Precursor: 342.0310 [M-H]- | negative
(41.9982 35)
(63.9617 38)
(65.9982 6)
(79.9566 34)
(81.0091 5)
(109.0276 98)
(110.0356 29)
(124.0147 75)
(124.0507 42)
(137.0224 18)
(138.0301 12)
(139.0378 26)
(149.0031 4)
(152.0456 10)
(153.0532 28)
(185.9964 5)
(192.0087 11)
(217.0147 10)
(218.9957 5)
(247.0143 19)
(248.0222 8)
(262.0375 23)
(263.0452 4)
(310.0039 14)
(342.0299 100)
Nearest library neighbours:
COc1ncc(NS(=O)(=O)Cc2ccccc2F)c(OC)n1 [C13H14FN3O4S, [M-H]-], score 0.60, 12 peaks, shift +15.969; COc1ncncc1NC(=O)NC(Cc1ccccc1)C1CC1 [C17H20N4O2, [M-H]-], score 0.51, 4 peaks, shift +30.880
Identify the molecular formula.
C13H14ClN3O4S
Total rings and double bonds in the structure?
8
Please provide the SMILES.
c1cc(Cl)cc(CS(=O)(=O)Nc2cnc(OC)nc2OC)c1
Q: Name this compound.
1-(3-chlorophenyl)-N-(2,4-dimethoxypyrimidin-5-yl)methanesulfonamide
Instrument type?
Orbitrap ID-X, MSn scans merged into one pseudo-MS2
Which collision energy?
NCE 20/30/40/60 merged
